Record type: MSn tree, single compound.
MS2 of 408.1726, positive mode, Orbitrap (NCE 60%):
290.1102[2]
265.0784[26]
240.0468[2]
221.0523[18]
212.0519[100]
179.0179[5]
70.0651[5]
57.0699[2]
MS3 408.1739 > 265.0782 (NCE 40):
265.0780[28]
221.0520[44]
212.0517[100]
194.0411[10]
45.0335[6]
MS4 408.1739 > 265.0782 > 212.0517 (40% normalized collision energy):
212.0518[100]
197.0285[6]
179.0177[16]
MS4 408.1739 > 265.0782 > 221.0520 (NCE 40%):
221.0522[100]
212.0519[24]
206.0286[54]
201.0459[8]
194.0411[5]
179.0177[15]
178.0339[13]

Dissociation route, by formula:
C20H24F2N3O4+ -(C7H13NO2)-> C13H11F2N2O2+ -(C2H4O)-> C11H7F2N2O+
Adduct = [M+H]+
Formula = C20H23F2N3O4
Smiles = COc1cc(C(=O)N2CCN(C(=O)OC(C)(C)C)CC2)nc2c(F)cc(F)cc12
